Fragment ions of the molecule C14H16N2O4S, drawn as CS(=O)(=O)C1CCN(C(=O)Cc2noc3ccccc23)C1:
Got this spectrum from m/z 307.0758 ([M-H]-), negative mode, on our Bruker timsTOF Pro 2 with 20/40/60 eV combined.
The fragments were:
(63.9628,22)[O2S-] (78.9859,100)[CH3O2S-] (118.0296,36)[C7H4NO-] (143.0615,13)[C9H7N2-] (174.0437,44)[C9H6N2O2-] (175.0513,19)[C9H7N2O2-] (187.0512,7)[C10H7N2O2-] (307.0739,31)[C14H15N2O4S-]
CCS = 165.8
